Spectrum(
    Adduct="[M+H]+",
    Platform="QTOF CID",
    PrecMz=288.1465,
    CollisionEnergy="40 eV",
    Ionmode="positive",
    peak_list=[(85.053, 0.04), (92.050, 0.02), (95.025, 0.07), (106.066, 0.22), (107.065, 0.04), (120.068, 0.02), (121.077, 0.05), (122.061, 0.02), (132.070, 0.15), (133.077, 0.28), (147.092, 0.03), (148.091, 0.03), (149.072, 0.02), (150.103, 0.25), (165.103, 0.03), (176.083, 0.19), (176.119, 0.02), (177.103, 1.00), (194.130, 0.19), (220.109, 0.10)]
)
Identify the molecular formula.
C14H17N5O2
Propose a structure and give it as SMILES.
O=C(NCc1ccc(N2CCOCC2)nc1)c1cc[nH]n1
